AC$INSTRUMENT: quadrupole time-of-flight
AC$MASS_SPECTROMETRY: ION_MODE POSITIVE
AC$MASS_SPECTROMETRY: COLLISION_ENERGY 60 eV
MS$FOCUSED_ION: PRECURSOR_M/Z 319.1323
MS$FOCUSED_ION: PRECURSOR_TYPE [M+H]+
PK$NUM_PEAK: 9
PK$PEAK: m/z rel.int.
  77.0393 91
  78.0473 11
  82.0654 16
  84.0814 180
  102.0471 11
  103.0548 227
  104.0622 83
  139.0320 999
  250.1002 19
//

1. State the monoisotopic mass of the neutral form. 318.1247
2. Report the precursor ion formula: C16H20ClN4O+
3. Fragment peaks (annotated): 139.0320 C8H8Cl+, 103.0548 C8H7+, 84.0814 C5H10N+
4. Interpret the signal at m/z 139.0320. C8H8Cl+
5. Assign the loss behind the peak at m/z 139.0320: C8H12N4O
6. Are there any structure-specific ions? 77.0393 = phenyl
7. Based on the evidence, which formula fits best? C16H19ClN4O
8. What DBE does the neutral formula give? 9
9. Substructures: amide, benzene ring, pyrrolidine, aryl chloride
10. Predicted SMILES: C1CCC(Cn2ccnn2)N1C(=O)Cc1cccc(C)c1Cl
